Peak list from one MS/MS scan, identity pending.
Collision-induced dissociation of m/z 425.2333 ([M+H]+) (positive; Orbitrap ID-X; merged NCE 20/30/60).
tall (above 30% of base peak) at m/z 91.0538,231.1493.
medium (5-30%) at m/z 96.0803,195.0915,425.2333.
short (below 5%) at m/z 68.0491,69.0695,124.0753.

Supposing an [M+H]+ ion, M works out to 425.2333 - 1.0073 = 424.2260 Da.
Searched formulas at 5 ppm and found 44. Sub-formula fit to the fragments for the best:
C17H26F2N10O +0.3 ppm, 100%
C27H28N4O -0.7 ppm, 100%
C24H29FN4O2 -3.4 ppm, 100%
C25H33N2O2P -4.6 ppm, 100%
Tied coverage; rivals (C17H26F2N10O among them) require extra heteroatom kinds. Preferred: C27H28N4O, -0.7 ppm, RDBE 16.
Interpretation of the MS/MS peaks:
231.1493 C14H19N2O+, loss of C13H10N2
195.0915 C13H11N2+, loss of C14H18N2O
96.0803 C6H10N+, loss of C21H19N3O
91.0538 C7H7+, loss of C20H22N4O; benzyl/tropylium
68.0491 C4H6N+, loss of C23H23N3O
Fragment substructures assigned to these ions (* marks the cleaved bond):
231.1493 *C(C(=O)NCc1ccccc1)C1CCNCC1
195.0915 *n1c(-c2ccccc2)nc2ccccc21
96.0803 *C(*)C1CCNCC1
91.0538 *Cc1ccccc1
Note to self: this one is O=C(NCc1ccccc1)C(C1CCNCC1)n1c(-c2ccccc2)nc2ccccc21, C27H28N4O.
